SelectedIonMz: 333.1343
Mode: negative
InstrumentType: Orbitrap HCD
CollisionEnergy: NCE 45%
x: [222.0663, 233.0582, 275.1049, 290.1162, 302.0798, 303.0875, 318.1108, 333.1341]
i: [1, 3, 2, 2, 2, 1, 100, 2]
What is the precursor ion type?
[M-H]-
What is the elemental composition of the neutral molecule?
C19H18N4O2
Give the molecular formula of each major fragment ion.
318.1108 C18H14N4O2-, 233.0582 C14H7N3O-
SMILES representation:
COc1ccc(-c2nc3ccc(C4=NNC(=O)CC4C)cc3[nH]2)cc1
What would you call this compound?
pimobendan
